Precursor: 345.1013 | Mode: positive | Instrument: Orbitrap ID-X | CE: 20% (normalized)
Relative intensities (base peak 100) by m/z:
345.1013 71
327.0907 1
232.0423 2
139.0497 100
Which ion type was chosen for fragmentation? [M+H]+. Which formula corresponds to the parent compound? C16H16N4O3S. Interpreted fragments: 139.0497 C6H7N2O2+. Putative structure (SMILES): c1(OC)cccc(-c2csc(NC(=O)c3cn(C)nc3OC)n2)c1.
